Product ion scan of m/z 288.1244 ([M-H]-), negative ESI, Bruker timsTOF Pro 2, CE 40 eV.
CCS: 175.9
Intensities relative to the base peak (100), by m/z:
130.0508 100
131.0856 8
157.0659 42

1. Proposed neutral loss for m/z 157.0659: C5H9NO3
2. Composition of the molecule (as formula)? C16H19NO4
3. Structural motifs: carboxylic acid, amide, benzene ring, morpholine
4. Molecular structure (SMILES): C1OCCN(C(=O)Cc2ccc3c(c2)CCC3)C1C(=O)O
5. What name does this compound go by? 4-[2-(2,3-dihydro-1H-inden-5-yl)acetyl]morpholine-3-carboxylic acid
